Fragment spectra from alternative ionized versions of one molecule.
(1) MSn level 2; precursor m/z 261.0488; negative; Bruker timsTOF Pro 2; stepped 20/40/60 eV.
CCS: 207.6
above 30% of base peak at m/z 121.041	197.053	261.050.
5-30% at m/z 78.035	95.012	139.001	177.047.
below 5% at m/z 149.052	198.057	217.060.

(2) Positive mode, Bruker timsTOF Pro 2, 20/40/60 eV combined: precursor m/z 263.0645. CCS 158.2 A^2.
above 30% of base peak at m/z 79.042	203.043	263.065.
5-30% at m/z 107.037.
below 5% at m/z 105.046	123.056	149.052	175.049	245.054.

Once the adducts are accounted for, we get 262.0561 from 261.0488 as [M-H]-; 262.0572 from 263.0645 as [M+H]+.
Question: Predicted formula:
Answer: C10H9F3N2O3
Question: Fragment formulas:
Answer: from the [M-H]- precursor, 197.053 C9H7F2N2O-, 177.047 C9H6FN2O-, 139.001 C4H2F3O2-, 121.041 C6H5N2O-, 78.035 C5H4N-
Question: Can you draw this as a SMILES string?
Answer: O=C(O)CC(NC(=O)c1ccncc1)C(F)(F)F
Question: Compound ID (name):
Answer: 4,4,4-trifluoro-3-[(pyridin-4-yl)formamido]butanoic acid
